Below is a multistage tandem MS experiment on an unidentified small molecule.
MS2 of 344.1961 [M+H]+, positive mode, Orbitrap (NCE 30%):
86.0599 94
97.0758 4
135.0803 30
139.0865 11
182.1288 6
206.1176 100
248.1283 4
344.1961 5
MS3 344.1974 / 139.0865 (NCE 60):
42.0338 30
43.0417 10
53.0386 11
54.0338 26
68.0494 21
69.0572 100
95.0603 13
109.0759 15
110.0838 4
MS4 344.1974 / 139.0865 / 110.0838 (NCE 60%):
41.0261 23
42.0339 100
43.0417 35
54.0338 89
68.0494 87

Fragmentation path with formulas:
C19H26N3O3+, minus C12H15NO2 gives C7H11N2O+, minus CHO gives C6H10N2+
Question: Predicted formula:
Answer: C19H25N3O3
Question: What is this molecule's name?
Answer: 1-[3-(3,5-dimethyl-1H-pyrazol-4-yl)morpholin-4-yl]-2-(3-methoxy-4-methylphenyl)ethan-1-one
Question: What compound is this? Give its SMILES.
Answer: COc1cc(CC(=O)N2CCOCC2c2c(C)n[nH]c2C)ccc1C
